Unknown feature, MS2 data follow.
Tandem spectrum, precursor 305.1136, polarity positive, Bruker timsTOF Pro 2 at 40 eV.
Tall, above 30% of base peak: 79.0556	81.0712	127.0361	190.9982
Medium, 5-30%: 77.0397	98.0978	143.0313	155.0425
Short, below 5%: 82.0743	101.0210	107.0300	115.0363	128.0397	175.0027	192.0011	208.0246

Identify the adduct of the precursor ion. [M+H]+
MS2 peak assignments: 190.9982 C7H5F2O2S+; 127.0361 C7H5F2+; 115.0363 C6H5F2+; 98.0978 C6H12N+; 81.0712 C6H9+
Formula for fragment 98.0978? C6H12N+
Molecular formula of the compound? C13H18F2N2O2S
What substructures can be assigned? primary amine; sulfonamide; benzene ring; aryl fluoride
Name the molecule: N-(4-aminocyclohexyl)-2,5-difluoro-4-methylbenzene-1-sulfonamide
Structure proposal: Cc1cc(F)c(S(=O)(=O)NC2CCC(N)CC2)cc1F
